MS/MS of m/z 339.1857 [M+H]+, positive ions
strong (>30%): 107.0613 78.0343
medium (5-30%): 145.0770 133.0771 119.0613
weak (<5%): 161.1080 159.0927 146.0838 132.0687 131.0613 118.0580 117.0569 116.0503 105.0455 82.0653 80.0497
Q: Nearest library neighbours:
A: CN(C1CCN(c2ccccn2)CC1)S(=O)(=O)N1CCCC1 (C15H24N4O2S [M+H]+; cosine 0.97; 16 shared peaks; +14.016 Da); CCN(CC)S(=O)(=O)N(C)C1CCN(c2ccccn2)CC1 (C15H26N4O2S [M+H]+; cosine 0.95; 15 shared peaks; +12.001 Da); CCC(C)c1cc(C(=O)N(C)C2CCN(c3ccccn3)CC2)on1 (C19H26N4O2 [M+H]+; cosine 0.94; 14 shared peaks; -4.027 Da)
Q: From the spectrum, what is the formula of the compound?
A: C16H26N4O2S
Q: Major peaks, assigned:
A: 161.1080 C10H13N2+; 159.0927 C10H11N2+; 145.0770 C9H9N2+; 133.0771 C8H9N2+; 119.0613 C7H7N2+; 116.0503 C8H6N+; 107.0613 C6H7N2+; 78.0343 C5H4N+
Q: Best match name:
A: N-methyl-N-[1-(pyridin-2-yl)piperidin-4-yl]piperidine-1-sulfonamide
Q: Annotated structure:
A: CN(C1CCN(c2ccccn2)CC1)S(=O)(=O)N1CCCCC1
Q: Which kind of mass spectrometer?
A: Bruker timsTOF Pro 2
Q: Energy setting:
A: 60 eV
Q: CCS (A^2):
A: 175.2
